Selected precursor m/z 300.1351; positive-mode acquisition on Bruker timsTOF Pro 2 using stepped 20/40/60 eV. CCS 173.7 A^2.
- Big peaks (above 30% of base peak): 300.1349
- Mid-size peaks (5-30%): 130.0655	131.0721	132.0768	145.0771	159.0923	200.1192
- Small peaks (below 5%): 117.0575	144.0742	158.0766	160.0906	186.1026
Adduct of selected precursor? [M+H]+. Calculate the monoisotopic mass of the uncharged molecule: 299.1270. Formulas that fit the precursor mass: C10H23Cl2N5O (-0.5 ppm), C16H17N3O3 (+2.8 ppm), C8H22ClN7OS (-5.6 ppm), C11H17F4N3O2 (+7.1 ppm); 30 CHNOPSFCl formulas within 10 ppm. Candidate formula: C16H17N3O3. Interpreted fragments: 200.1192 C12H14N3+, 186.1026 C11H12N3+, 159.0923 C10H11N2+, 130.0655 C9H8N+, 117.0575 C8H7N+. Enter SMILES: Cc1cc(C)n(-c2cccc(N3CC(C(=O)O)CC3=O)c2)n1.
